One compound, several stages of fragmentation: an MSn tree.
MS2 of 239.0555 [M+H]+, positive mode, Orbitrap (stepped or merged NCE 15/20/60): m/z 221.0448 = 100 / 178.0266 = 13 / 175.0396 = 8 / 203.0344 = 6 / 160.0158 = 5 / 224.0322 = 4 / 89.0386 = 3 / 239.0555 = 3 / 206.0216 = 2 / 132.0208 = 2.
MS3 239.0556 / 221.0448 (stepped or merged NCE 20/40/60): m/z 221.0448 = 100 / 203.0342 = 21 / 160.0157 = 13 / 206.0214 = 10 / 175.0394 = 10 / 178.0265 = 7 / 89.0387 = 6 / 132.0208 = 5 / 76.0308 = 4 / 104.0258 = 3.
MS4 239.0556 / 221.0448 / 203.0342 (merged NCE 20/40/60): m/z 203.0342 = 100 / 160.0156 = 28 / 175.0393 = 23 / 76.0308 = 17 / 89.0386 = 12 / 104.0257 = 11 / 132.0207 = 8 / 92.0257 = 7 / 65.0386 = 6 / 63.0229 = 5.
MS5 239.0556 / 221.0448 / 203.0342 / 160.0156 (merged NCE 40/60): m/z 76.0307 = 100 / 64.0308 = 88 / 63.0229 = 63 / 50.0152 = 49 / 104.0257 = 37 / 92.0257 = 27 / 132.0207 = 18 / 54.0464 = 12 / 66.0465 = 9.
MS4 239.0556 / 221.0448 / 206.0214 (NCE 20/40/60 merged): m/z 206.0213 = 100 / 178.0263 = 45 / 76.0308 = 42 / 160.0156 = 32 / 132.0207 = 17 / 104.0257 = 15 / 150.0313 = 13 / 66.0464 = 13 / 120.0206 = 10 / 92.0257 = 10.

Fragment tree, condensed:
C11H11O6+, minus H2O gives C11H9O5+, minus H2O gives C11H7O4+, minus C2H3O gives C9H4O3+
C11H11O6+, minus H2O gives C11H9O5+, minus CH3 gives C10H6O5+
Formula: C11H10O6
Smiles: COc1cc2c(c(O)c1C(=O)O)C(=O)OCC2
